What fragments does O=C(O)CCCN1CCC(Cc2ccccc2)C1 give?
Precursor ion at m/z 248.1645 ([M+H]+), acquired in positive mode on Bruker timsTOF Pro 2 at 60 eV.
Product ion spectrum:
```
* 65.040|64 (C5H5+)
* 68.050|61 (C4H6N+)
* 69.034|57 (C4H5O+)
* 70.065|174 (C4H8N+)
* 82.066|36 (C5H8N+)
* 86.060|36 (C4H8NO+)
* 87.044|89 (C4H7O2+)
* 91.055|999 (C7H7+)
* 98.060|47 (C5H8NO+)
* 103.054|37 (C8H7+)
* 105.070|53 (C8H9+)
* 115.055|333 (C9H7+)
* 117.070|137 (C9H9+)
* 128.063|101 (C10H8+)
* 129.070|85 (C10H9+)
* 130.078|53 (C10H10+)
```
Ion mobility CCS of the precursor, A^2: 158.7
